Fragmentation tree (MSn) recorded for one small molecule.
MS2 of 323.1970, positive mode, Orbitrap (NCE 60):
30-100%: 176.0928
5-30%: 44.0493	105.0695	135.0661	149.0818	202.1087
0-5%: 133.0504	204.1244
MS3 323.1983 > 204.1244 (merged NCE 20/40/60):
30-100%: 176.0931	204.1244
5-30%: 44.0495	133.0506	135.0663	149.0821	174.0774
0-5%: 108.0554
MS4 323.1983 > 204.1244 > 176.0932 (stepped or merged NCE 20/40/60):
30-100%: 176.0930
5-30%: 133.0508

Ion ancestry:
C18H23N6+ -(C8H9N)-> C10H14N5+ -(C2H4)-> C8H10N5+
Adduct	[M+H]+
Formula	C18H22N6
Name	9-methyl-6-[4-(2-phenylethyl)piperazin-1-yl]-9H-purine
Smiles	Cn1cnc2c(N3CCN(CCc4ccccc4)CC3)ncnc21
